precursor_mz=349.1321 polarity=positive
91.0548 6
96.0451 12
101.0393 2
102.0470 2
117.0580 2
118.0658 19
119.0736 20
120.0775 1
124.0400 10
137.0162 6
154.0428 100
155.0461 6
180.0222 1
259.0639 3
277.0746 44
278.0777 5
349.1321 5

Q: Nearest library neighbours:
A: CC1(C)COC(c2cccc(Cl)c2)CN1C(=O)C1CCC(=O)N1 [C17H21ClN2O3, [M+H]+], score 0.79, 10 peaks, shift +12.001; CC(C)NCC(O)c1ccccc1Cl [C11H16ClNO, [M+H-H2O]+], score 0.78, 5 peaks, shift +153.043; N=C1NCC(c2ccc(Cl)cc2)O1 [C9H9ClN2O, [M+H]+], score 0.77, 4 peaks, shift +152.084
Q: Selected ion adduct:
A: [M+H]+
Q: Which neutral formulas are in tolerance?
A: C14H22FN2O5P (-0.6 ppm), C15H24O7S (+1.6 ppm), C18H21ClN2O3 (+2.2 ppm), C24H16N2O (-4.1 ppm), C12H16N10OS (+5.5 ppm); 90 CHNOPSFCl formulas within 10 ppm
Q: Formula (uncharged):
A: C18H21ClN2O3
Q: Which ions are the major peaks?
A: 277.0746 C14H14ClN2O2+; 154.0428 C8H9ClN+; 119.0736 C8H9N+; 118.0658 C8H8N+; 96.0451 C5H6NO+
Q: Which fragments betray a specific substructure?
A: 91.0548 = benzyl/tropylium
Q: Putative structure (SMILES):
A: Cc1cc(CC(=O)N2CC(c3ccccc3Cl)OCC2(C)C)no1
Q: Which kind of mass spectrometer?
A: Bruker timsTOF Pro 2
Q: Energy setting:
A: stepped 20/40/60 eV
Q: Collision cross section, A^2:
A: 179.4
